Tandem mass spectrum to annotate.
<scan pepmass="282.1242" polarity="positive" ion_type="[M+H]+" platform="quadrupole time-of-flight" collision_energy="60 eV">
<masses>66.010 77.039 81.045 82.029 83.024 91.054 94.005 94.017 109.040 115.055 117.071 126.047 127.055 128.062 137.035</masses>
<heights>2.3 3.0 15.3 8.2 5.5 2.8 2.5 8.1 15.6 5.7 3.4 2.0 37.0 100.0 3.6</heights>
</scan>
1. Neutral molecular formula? C16H15N3O2
2. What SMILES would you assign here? C12Cc3ccccc3C1C2NC(=O)c1ccc(OC)nn1
